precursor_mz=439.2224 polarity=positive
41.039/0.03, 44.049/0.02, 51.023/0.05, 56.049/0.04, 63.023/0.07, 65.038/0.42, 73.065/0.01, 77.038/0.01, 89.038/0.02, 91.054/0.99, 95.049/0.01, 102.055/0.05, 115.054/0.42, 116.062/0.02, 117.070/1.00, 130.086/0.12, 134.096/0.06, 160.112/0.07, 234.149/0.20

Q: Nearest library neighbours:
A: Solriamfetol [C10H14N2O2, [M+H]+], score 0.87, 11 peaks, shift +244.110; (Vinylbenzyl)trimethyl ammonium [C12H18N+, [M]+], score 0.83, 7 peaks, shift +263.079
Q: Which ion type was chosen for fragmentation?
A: [M+H]+
Q: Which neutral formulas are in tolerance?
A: C25H30N2O5 (-0.8 ppm), C11H33ClFN10O3P (+0.9 ppm), C15H31ClF4N6O2 (+4.1 ppm), C18H28ClFN10 (-4.5 ppm); 67 CHNOPSFCl formulas within 5 ppm
Q: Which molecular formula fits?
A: C25H30N2O5
Q: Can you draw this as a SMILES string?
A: CCOC(=O)C(CCc1ccccc1)NC(C)C(=O)N1Cc2ccccc2CC1C(=O)O
Q: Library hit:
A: quinapril
Q: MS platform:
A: Orbitrap ID-X, MSn scans merged into one pseudo-MS2
Q: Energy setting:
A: merged NCE 20/30/40/60
